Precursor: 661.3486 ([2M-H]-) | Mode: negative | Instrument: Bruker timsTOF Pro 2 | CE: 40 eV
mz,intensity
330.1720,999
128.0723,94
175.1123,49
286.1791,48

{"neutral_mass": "331.1784", "formula": "C19H25NO4", "fragments": "330.1720 C19H24NO4-; 286.1791 C18H24NO2-; 175.1123 C12H15O-; 128.0723 C6H10NO2-", "smiles": "O=C(O)C1CCCN(C(=O)C(OC2CCCC2)c2ccccc2)C1"}
